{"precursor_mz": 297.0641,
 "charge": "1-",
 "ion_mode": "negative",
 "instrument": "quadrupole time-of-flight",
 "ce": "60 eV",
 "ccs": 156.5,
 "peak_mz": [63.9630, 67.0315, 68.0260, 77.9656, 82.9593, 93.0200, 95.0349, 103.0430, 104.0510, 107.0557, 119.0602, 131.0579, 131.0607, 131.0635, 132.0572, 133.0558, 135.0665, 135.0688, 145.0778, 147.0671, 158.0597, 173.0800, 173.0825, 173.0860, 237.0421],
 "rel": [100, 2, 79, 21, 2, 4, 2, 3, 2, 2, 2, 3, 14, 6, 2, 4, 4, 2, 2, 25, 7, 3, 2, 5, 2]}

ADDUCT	[M-H]-
FORMULA	C9H13F3N4O2S
SMILES	CC(C(F)(F)F)S(=O)(=O)NC1CCCn2ncnc21
